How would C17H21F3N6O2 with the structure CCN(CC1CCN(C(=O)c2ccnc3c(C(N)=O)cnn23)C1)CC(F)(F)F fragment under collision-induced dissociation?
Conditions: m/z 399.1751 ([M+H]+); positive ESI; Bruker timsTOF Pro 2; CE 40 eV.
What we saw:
112.0373 7 C3H5F3N+
140.0687 43 C5H9F3N+
144.0202 4
146.0358 23
201.0415 6 C9H5N4O2+
255.0887 5 C13H11N4O2+
382.1489 100 C17H19F3N5O2+
CCS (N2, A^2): 186.7
